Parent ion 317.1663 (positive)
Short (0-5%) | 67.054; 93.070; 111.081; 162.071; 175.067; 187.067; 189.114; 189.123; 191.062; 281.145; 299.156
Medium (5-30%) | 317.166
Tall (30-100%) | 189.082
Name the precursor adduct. [M+H]+
Possible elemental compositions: C9H23F2N6O2P (+0.7 ppm), C18H21FN2O2 (+1.0 ppm), C11H21FN8S (-1.2 ppm), C20H25ClO (-1.2 ppm), C15H22F2N2O3 (-2.6 ppm); 18 CHNOPSFCl formulas within 5 ppm
What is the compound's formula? C18H21FN2O2
Which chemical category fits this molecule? Isoindoles
Resolved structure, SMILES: OC1CCC(C(O)CC2c3c(F)cccc3-c3cncn32)CC1
Instrument: Orbitrap ID-X
CE: 30% (normalized)
